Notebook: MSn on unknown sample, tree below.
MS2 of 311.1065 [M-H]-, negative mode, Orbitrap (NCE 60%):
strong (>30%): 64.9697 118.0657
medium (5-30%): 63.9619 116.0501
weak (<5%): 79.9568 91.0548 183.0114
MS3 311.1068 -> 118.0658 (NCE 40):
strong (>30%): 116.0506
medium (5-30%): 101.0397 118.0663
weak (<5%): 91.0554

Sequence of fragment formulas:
C14H19N2O4S- -(C6H11NO4S)-> C8H8N-
1. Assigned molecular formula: C14H20N2O4S
2. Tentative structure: CC1CCCN1S(=O)(=O)NC(Cc1ccccc1)C(=O)O
